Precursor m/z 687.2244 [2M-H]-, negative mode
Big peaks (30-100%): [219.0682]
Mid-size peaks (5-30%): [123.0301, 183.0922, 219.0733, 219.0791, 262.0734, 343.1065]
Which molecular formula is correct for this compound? C16H17ClN6O. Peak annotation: 183.0922 C12H11N2-, 123.0301 C4H3N4O-. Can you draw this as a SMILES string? c1(-n2ncc(C(=O)NCc3nnc[nH]3)c2C(C)C)ccccc1Cl. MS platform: Bruker timsTOF Pro 2. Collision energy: 60 eV. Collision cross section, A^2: 259.1.
